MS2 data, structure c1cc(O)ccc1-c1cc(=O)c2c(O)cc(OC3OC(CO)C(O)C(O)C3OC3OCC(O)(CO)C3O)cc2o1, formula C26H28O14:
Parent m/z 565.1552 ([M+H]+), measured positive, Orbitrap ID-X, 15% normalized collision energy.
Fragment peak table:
[271.0602, 100.0%] [433.1134, 8.1%] [565.1563, 6.7%]
